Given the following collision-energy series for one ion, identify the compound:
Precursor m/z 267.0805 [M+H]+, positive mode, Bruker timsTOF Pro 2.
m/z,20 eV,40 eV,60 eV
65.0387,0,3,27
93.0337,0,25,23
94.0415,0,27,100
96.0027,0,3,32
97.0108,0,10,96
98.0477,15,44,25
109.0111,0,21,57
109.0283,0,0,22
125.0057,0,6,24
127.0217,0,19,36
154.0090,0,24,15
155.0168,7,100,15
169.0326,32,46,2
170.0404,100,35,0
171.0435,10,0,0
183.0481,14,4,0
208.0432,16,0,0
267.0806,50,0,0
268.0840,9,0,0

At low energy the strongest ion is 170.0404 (C8H10O2S+), but at high energy 94.0415 (C6H6O+) outgrows it.
Base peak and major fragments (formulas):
183.0481 C9H11O2S+, 170.0404 C8H10O2S+, 169.0326 C8H9O2S+, 155.0168 C7H7O2S+, 154.0090 C7H6O2S+, 127.0217 C6H7OS+, 125.0057 C6H5OS+, 109.0111 C6H5S+
What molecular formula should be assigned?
C12H14N2O3S
Molecular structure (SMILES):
COc1ccc(SCc2nnc(C)o2)cc1OC
